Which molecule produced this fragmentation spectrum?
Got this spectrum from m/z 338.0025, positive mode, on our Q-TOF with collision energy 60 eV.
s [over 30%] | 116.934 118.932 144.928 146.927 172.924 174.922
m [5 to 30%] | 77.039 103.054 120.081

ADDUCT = [M+H]+
PRECURSOR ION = C14H13BrNO4+
DIAGNOSTIC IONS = 120.081 = phenylalanine immonium; 77.039 = phenyl
FORMULA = C14H12BrNO4
RDBE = 9
SMILES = O=C(NC(Cc1ccccc1)C(=O)O)c1coc(Br)c1
